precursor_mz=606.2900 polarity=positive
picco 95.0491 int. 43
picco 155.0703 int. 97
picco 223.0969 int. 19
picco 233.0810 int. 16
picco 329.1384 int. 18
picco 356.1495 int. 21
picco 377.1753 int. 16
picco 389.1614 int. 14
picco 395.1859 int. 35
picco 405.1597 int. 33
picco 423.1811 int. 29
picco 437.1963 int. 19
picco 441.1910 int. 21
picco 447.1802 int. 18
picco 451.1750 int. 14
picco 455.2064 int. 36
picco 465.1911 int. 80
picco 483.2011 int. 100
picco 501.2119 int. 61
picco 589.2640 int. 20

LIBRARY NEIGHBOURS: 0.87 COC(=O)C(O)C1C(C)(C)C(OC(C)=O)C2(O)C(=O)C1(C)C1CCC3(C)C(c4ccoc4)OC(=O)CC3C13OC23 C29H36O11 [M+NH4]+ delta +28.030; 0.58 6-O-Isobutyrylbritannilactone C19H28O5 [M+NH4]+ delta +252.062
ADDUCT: [M+NH4]+
NEUTRAL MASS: 588.2571
FORMULA: C31H40O11
PRECURSOR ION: C31H44NO11+
FRAGMENTS: 483.2011 C27H31O8+, 465.1911 C27H29O7+, 155.0703 C8H11O3+
GROUPS: ester; lactone; ketone; alcohol; methoxy; furan; epoxide
SMILES: c1occc1C1OC(=O)CC2C1(C)CCC1C3(C)C(=O)C(O)(C(OC(=O)C(C)C)C(C)(C)C3C(O)C(=O)OC)C3OC213
REPORTED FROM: Swietenia humilis, Swietenia macrophylla
INSTRUMENT: Orbitrap ID-X
COLLISION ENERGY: NCE 15
